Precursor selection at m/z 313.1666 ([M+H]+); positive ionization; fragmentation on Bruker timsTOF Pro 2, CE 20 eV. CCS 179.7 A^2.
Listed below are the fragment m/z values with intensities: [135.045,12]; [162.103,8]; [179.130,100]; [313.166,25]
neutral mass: 312.1586
formula: C17H20N4O2
precursor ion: C17H21N4O2+
smiles: Cc1cc(O)ccc1C(=O)NCc1nnc(C2CC2)n1C1CC1
